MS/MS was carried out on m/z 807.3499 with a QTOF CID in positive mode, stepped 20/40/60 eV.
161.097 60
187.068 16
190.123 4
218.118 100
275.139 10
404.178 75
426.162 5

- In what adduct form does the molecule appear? [2M+H]+
- Give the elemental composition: C21H23F2N3O3
- Assign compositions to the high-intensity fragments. 404.178 C21H24F2N3O3+; 218.118 C13H16NO2+; 161.097 C11H13O+
- 2D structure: CC(C)(C)c1ccc(C(=O)NCC(=O)NCC(=O)Nc2ccc(F)c(F)c2)cc1
